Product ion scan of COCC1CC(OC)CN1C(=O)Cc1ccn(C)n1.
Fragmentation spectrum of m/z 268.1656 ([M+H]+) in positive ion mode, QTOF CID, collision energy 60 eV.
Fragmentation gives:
{"productMz": [114.091,95.061,82.065,80.050,68.049,67.042], "relInt": [3,100,13,7,3,5]}
